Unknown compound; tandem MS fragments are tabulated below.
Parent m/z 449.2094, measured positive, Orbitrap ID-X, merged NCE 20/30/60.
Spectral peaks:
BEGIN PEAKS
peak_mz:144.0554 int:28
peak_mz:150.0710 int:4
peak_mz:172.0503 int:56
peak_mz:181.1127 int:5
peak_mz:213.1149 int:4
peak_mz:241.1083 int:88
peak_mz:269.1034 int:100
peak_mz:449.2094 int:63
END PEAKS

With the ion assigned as [M+H]+, the free molecule has mass 449.2094 - 1.0073 = 448.2021.
Accurate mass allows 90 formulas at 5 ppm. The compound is C24H25FN6O2 (-0.4 ppm, 15 rings plus double bonds).
Interpreting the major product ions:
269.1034 C14H13N4O2+, loss of C10H13FN2
241.1083 C13H13N4O+, loss of C11H13FN2O
181.1127 C10H14FN2+, loss of C14H12N4O2
150.0710 C9H9FN+, loss of C15H17N5O2
Verdict: CC(C)c1nnc2c(=O)n(CC(=O)N3CCN(c4ccc(F)cc4)CC3)c3ccccc3n12 (formula C24H25FN6O2).
